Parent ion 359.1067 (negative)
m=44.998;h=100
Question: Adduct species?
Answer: [M+HCOO]-
Question: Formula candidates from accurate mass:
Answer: C9H22N4O4S2 (+0.8 ppm), C17H18N2O2S (-1.3 ppm), C10H21ClFN4O2P (+3.3 ppm), C19H19ClO2 (+3.6 ppm), C9H17ClF2N6O2 (+4.9 ppm); 26 CHNOPSFCl formulas within 5 ppm
Question: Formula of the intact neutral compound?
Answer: C17H18N2O2S
Question: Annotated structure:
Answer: CC(Cc1cc2ccccc2o1)NC(=O)NCc1cccs1
Question: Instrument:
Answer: Orbitrap ID-X
Question: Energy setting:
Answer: 20% (normalized)
